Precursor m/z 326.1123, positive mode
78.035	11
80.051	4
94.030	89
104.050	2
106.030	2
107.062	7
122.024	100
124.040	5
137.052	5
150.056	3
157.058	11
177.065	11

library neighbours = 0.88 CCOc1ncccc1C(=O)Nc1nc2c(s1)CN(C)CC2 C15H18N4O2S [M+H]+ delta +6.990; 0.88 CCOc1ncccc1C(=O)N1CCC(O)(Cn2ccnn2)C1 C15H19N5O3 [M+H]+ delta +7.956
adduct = [M+H]+
formula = C15H14F3N3O2
smiles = c1(OCC)ncccc1C(=O)N(CC(F)(F)F)c1ccccn1
instrument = Bruker timsTOF Pro 2
collision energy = 60 eV
